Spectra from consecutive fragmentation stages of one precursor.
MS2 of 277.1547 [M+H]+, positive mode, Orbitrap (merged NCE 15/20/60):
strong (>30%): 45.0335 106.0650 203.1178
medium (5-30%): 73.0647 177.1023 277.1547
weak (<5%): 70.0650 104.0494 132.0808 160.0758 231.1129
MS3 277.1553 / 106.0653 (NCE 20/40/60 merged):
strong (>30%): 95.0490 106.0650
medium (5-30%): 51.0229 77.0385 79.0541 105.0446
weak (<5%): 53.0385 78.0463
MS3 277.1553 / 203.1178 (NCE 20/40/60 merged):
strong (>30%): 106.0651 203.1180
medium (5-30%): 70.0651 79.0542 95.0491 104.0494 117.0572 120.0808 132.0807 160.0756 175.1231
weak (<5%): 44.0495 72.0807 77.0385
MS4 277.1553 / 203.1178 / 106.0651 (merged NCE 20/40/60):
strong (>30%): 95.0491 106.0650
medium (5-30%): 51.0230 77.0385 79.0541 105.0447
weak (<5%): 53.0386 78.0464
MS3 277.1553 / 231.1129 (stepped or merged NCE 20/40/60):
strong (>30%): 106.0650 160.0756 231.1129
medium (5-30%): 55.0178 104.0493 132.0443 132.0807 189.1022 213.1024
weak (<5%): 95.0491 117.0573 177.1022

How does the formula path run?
C15H21N2O3+, minus C8H13NO3 gives C7H8N+
C15H21N2O3+, minus C3H6O2 gives C12H15N2O+, minus C5H7NO gives C7H8N+
C15H21N2O3+, minus C2H6O gives C13H15N2O2+
{"formula": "C15H20N2O3", "smiles": "CCOC(C)C(=O)NC1CCN(c2ccccc2)C1=O"}
